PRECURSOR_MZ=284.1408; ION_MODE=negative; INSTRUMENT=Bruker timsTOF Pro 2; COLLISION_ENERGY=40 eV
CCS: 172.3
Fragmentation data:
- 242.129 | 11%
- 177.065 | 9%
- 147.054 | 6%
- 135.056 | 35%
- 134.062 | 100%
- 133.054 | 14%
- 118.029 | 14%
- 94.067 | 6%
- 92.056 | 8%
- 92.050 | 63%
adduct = [M-H]-
neutral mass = 285.1477
precursor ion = C16H18N3O2-
fragments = 135.056 C7H7N2O-; 134.062 C8H8NO-; 92.050 C6H6N-
formula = C16H19N3O2
rdbe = 9
groups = amide; benzene ring
smiles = CC(=O)Nc1cccc(C(=O)NCc2ccc(C)n2C)c1
